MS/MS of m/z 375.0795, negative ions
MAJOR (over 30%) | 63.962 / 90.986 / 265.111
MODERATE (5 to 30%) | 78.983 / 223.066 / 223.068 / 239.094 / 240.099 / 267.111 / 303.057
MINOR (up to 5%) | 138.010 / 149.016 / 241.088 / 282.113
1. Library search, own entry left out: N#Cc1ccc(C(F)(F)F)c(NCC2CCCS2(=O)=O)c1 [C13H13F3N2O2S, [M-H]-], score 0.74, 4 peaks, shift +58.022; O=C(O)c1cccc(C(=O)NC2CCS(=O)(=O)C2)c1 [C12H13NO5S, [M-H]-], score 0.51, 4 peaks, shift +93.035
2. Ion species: [M+HCOO]-
3. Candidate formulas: C14H19ClN2O3S (+2.4 ppm), C14H19ClF4S (-5.8 ppm), C11H15ClN6O4 (-9.2 ppm); 87 CHNOPSFCl formulas within 10 ppm
4. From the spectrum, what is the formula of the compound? C14H19ClN2O3S
5. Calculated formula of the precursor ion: C15H20ClN2O5S-
6. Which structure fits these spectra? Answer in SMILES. O=C(CN1CCCS(=O)(=O)CC1)NCc1ccc(Cl)cc1
7. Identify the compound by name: N-[(4-chlorophenyl)methyl]-2-(1,1-dioxo-1lambda6,4-thiazepan-4-yl)acetamide
8. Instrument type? Bruker timsTOF Pro 2
9. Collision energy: 40 eV
10. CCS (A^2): 182.4
